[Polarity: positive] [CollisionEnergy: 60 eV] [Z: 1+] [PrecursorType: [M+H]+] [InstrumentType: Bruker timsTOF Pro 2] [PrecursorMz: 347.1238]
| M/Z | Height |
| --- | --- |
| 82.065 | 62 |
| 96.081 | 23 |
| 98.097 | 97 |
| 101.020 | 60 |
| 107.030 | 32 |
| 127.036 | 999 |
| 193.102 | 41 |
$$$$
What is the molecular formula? C15H20F2N2O3S. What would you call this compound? N-({1-[2-(2,6-difluorophenyl)acetyl]piperidin-3-yl}methyl)methanesulfonamide. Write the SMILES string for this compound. N1(C(=O)Cc2c(F)cccc2F)CCCC(CNS(C)(=O)=O)C1.
